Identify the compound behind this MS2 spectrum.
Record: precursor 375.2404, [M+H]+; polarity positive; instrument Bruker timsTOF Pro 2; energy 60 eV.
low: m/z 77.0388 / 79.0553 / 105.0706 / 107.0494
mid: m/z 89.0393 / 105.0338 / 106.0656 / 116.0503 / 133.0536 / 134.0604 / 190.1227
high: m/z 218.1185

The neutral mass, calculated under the [M+H]+ assumption, is 375.2404 - 1.0073 = 374.2331 Da.
Elemental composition C20H30N4O3 (+3.6 ppm, RDBE 8), picked from 30 formulas within 10 ppm.
Annotated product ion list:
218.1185 C13H16NO2+, loss of C7H15N3O
134.0604 C8H8NO+, loss of C12H23N3O2
106.0656 C7H8N+, loss of C13H23N3O3
105.0338 C7H5O+, loss of C13H26N4O2; benzoyl
89.0393 C7H5+, loss of C13H26N4O3
Assign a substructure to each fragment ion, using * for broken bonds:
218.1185 *C(=O)c1ccc(CNC(=O)C(C)(C)C)cc1
106.0656 *NCc1ccc(*)cc1
105.0338 *C(=O)c1ccc(*)cc1
89.0393 *Cc1ccc(*)cc1
Annotated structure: 4-{4-[(2,2-dimethylpropanamido)methyl]benzoyl}-N-ethylpiperazine-1-carboxamide (C20H30N4O3), N(Cc1ccc(C(=O)N2CCN(C(=O)NCC)CC2)cc1)C(=O)C(C)(C)C
